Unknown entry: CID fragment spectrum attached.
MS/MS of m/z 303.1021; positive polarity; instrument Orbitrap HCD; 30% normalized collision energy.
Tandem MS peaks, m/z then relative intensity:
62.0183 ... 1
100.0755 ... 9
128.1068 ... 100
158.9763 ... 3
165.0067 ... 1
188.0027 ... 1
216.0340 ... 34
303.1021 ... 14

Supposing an [M+H]+ ion, M works out to 303.1021 - 1.0073 = 302.0948 Da.
Elemental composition C14H20Cl2N2O (-1.5 ppm, RDBE 5), picked from 26 formulas within 5 ppm.
Here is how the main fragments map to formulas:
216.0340 C10H12Cl2N+, loss of morpholine (C4H9NO)
128.1068 C7H14NO+, loss of C7H7Cl2N
100.0755 C5H10NO+, loss of C9H11Cl2N; methylene-morpholinium
Here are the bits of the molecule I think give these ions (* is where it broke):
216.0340 *CCCNCc1c(Cl)cccc1Cl
128.1068 *CCCN1CCOCC1
100.0755 *CN1CCOCC1
So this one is N-(2,6-dichlorobenzyl)-3-(morpholin-4-yl)propan-1-amine, C14H20Cl2N2O, with SMILES Clc1cccc(Cl)c1CNCCCN1CCOCC1.
